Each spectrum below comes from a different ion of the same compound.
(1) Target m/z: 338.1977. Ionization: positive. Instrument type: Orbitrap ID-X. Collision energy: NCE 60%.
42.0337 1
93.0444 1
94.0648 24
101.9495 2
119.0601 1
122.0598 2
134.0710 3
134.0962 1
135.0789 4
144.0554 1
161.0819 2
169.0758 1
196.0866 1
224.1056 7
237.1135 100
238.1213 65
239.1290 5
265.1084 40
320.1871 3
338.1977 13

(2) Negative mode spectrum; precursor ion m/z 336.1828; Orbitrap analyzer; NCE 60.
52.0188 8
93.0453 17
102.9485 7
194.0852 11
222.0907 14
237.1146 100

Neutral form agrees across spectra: 337.1904 from 338.1977 as [M+H]+, 337.1901 from 336.1828 as [M-H]-.
Empirical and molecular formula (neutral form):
C19H23N5O
Product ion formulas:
from the [M-H]- precursor, 237.1146 C14H13N4-, 222.0907 C13H10N4-, 52.0188 C3H2N-
Assigned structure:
O=C(Cc1c(C)nc2nc(-c3ccccc3)nn2c1C)NCCCC
State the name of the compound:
N-BUTYL-2-{5,7-DIMETHYL-2-PHENYL-[1,2,4]TRIAZOLO[1,5-A]PYRIMIDIN-6-YL}ACETAMIDE
